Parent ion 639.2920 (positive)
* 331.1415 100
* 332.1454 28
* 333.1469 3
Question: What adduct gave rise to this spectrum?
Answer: [2M+Na]+
Question: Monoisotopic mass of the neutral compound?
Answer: 308.1525
Question: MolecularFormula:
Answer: C19H20N2O2
Question: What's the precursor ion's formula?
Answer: C38H40N4NaO4+
Question: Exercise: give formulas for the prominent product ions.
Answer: 331.1415 C19H20N2NaO2+
Question: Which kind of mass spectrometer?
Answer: Bruker timsTOF Pro 2
Question: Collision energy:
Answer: stepped 20/40/60 eV
Question: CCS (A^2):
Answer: 254.8
